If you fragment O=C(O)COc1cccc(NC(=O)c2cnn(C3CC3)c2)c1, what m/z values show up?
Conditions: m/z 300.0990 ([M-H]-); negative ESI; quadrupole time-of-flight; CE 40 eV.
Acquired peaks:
107.0374:3[C6H5NO-] 107.0617:14[C6H7N2-] 108.0461:80[C6H6NO-] 122.0606:3[C7H8NO-] 132.0443:3[C8H6NO-] 134.0246:100[C7H4NO2-] 185.0352:6[C10H5N2O2-] 199.0873:2 200.0459:4[C10H6N3O2-] 202.0617:5[C10H8N3O2-] 242.0946:51[C13H12N3O2-]
